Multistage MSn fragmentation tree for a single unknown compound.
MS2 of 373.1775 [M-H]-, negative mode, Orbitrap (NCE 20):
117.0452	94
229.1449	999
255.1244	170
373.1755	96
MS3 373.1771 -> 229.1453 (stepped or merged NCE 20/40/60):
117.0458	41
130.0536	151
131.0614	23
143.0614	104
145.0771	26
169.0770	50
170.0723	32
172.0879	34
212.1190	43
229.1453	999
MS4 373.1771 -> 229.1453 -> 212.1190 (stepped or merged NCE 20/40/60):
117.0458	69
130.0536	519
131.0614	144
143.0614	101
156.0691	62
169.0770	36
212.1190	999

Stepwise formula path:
C21H21N6O- -(C8H4N2O)-> C13H17N4- -(H3N)-> C13H14N3-
{"formula": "C21H22N6O", "class": "Benzenoids > Benzene and substituted derivatives > N-phenylureas", "smiles": "c1ccc2[nH]c(C3CC(NC(=O)Nc4ccc(C#N)cc4)CCN3C)nc2c1", "name": "Glasdegib"}
